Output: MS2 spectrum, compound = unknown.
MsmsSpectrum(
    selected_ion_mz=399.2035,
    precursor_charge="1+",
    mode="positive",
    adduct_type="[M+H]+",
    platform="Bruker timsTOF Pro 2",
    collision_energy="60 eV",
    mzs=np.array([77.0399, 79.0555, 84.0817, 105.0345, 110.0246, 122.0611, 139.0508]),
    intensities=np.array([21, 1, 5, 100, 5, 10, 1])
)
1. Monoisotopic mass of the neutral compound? 398.1954
2. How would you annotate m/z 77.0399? C6H5+
3. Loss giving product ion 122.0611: C14H19N3O3
4. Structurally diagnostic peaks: 105.0345 = benzoyl; 84.0817 = tetrahydropyridinium (piperidine type); 77.0399 = phenyl
5. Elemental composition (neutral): C21H26N4O4
6. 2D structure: CC(CC(=O)N1CCC(NC(=O)c2cc(C)on2)CC1)NC(=O)c1ccccc1
